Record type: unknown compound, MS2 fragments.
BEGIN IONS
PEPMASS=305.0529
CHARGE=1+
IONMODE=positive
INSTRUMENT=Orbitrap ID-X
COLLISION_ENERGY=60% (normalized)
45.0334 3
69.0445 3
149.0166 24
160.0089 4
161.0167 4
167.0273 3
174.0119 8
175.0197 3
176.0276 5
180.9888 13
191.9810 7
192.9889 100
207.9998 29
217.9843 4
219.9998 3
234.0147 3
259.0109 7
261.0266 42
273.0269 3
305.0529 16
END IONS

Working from [M+H]+: M = 305.0529 - 1.0073 = 304.0456 Da.
Neutral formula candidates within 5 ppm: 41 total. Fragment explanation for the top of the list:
C8H15F2N2O4PS -0.6 ppm, 82%
C7H11F3N4O4S +1.0 ppm, 89%
C13H12N4OS2 +1.2 ppm, 98%
Result: C13H12N4OS2 explains the most MS/MS signal at +1.2 ppm, RDBE 10.
Breaking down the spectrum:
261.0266 C11H9N4S2+, loss of C2H4O
259.0109 C11H7N4S2+, loss of C2H6O
217.9843 C9H4N3S2+, loss of morpholine (C4H9NO)
167.0273 C7H7N2OS+, loss of C6H6N2S
149.0166 C7H5N2S+, loss of C6H8N2OS
45.0334 C2H5O+, loss of C11H8N4S2
Possible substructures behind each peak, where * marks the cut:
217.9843 *c1nc(-c2ccc3nsnc3c2)cs1
167.0273 *c1csc(N2CCOCC2)n1
The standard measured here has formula C13H12N4OS2 and structure c1cc2nsnc2cc1-c1csc(N2CCOCC2)n1.
